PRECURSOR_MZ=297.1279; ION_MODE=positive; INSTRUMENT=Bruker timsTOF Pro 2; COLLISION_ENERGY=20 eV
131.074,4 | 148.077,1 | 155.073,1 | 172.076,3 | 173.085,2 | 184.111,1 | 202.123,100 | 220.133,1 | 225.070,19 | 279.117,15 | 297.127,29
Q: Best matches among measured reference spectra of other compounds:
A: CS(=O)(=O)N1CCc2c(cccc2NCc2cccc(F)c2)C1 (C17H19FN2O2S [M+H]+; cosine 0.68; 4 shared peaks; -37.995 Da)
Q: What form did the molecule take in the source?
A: [M+H]+
Q: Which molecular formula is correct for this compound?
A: C14H20N2O3S
Q: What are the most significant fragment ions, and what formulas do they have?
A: 279.117 C14H19N2O2S+, 225.070 C10H13N2O2S+, 202.123 C13H16NO+, 131.074 C9H9N+
Q: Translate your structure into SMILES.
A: CNS(=O)(=O)c1ccc2c(c1)N(CC1CCOC1)CC2
